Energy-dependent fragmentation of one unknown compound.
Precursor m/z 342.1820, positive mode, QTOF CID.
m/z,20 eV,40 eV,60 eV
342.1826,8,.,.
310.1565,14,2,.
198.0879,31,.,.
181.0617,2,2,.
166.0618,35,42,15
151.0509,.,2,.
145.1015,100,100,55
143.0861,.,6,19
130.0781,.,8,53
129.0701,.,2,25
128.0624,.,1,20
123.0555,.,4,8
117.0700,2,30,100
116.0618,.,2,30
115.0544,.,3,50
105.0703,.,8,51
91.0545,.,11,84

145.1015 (C11H13+) is most intense at low collision energy but is overtaken by 117.0700 (C9H9+) at high collision energy.
How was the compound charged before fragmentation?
[M+H]+
Which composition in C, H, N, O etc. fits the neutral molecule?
C19H23N3O3
Report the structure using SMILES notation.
COCCn1nc(C(=O)NC2CCCCc3ccccc32)ccc1=O
Name:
1-(2-methoxyethyl)-6-oxo-N-{6,7,8,9-tetrahydro-5H-benzo[7]annulen-5-yl}-1,6-dihydropyridazine-3-carboxamide
